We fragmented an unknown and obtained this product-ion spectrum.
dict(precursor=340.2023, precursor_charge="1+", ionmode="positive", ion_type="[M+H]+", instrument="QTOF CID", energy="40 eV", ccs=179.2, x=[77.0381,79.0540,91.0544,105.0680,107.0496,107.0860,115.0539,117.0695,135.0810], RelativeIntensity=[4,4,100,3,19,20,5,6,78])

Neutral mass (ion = [M+H]+): 340.2023 - 1.0073 = 339.1950 Da.
29 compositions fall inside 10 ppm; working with C20H25N3O2 (+1.0 ppm; RDBE 10).
Consistent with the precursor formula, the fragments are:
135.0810 C9H11O+, loss of C11H15N3O
117.0695 C9H9+, loss of C11H17N3O2
115.0539 C9H7+, loss of C11H19N3O2
107.0860 C8H11+, loss of C12H15N3O2
107.0496 C7H7O+, loss of C13H19N3O
91.0544 C7H7+, loss of C13H19N3O2; benzyl/tropylium
79.0540 C6H7+, loss of C14H19N3O2
Substructure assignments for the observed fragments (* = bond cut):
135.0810 *Cc1ccccc1OCC
91.0544 *Cc1ccccc1*
79.0540 *c1ccccc1*
Output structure CCOc1ccccc1CNCC1CC(=O)N(C)C1c1ccncc1, formula C20H25N3O2.
